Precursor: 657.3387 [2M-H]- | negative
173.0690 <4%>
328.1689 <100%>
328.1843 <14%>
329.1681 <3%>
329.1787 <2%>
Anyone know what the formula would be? C18H23N3O3. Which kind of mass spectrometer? Bruker timsTOF Pro 2. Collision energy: 20 eV. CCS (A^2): 243.0.
